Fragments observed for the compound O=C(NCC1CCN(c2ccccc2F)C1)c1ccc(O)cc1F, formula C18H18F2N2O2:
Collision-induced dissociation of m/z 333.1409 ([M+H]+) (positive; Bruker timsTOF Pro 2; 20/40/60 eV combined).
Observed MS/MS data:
w (<5%)	122.041 152.051 164.088 176.088 315.131 [C18H17F2N2O+]
m (5-30%)	83.030 111.025 124.056 178.104 195.130
s (>30%)	139.020 [C7H4FO2+] 333.142 [C18H19F2N2O2+]
CCS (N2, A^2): 174.2
